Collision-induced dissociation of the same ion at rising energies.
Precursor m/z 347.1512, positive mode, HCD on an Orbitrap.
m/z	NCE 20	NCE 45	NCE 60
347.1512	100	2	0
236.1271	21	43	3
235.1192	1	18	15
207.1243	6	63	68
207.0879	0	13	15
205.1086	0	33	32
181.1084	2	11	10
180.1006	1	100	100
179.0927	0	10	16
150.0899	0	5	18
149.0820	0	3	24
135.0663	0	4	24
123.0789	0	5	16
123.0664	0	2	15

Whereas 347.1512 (C17H20FN4O3+) is the most intense fragment under gentle conditions, 180.1006 (C8H12N4O+) prevails under harsh ones.
{"adduct": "[M+H]+", "fragments": "235.1192 C11H15N4O2+, 207.1243 C10H15N4O+, 207.0879 C9H11N4O2+, 205.1086 C10H13N4O+, 181.1084 C8H13N4O+, 180.1006 C8H12N4O+, 179.0927 C8H11N4O+, 150.0899 C7H10N4+", "formula": "C17H19FN4O3", "smiles": "O=C(Nc1cc(N2CCOCC2)ncn1)C(C)Oc1ccc(F)cc1"}
